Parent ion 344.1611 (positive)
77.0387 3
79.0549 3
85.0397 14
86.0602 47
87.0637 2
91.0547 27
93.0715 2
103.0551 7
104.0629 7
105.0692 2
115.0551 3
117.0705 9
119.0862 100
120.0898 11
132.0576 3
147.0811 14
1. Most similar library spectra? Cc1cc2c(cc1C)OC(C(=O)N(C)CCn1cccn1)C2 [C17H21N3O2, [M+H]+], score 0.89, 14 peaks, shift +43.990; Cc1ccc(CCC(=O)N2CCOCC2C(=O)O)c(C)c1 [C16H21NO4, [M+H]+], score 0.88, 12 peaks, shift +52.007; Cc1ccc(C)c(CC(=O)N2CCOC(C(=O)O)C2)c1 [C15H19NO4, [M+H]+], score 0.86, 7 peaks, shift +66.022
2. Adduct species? [M+H]+
3. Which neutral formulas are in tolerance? C12H27Cl2N5O2 (-1.0 ppm), C18H21N3O4 (+1.8 ppm), C16H20F3N3O2 (+8.9 ppm), C15H22F5NO2 (-9.5 ppm); 50 CHNOPSFCl formulas within 10 ppm
4. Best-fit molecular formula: C18H21N3O4
5. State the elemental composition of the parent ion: C18H22N3O4+
6. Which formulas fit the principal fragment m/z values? 147.0811 C10H11O+; 119.0862 C9H11+; 91.0547 C7H7+; 86.0602 C4H8NO+; 85.0397 C3H5N2O+
7. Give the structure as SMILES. Cc1nnc(C2COCCN2C(=O)C2Cc3cc(C)c(C)cc3O2)o1
8. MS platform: Bruker timsTOF Pro 2
9. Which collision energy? 60 eV
10. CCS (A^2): 177.8
